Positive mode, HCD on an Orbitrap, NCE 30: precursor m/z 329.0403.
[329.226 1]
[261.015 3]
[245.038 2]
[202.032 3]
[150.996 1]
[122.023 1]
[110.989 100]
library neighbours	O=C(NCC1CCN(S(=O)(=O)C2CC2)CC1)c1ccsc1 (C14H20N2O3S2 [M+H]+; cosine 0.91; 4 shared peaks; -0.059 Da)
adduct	[M+H]+
formula	C16H12N2O2S2
fragments	261.015 C12H9N2OS2+; 202.032 C11H8NOS+; 110.989 C5H3OS+
smiles	O=C(c1cccs1)N1N=C(c2cccs2)CC1c1ccco1
